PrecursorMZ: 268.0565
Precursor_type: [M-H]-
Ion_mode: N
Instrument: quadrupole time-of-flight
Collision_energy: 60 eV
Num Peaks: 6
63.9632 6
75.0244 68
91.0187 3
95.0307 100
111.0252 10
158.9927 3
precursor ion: C11H11FN3O2S-
formula: C11H12FN3O2S
smiles: Cc1n[nH]c(C)c1NS(=O)(=O)c1cccc(F)c1
